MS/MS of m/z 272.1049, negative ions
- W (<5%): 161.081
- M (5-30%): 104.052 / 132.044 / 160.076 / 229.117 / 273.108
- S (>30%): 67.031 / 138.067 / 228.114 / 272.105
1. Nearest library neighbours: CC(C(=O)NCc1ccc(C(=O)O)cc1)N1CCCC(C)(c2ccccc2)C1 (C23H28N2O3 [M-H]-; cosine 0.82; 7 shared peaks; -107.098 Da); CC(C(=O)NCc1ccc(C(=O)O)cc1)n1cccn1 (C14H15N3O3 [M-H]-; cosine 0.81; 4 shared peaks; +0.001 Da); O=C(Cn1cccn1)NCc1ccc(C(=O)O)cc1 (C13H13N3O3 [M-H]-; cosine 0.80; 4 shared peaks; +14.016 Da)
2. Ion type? [M-H]-
3. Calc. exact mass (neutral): 273.1113
4. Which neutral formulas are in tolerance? C6H17ClFN7O2 (+2.0 ppm), C14H15N3O3 (+3.1 ppm), C10H19F3NO2P (+6.0 ppm), C11H19N3O3S (-9.3 ppm); 24 CHNOPSFCl formulas within 10 ppm
5. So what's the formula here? C14H15N3O3
6. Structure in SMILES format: CC(C(=O)NCc1cccc(C(=O)O)c1)n1cccn1
7. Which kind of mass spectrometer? Bruker timsTOF Pro 2
8. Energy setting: stepped 20/40/60 eV
9. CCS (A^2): 164.4
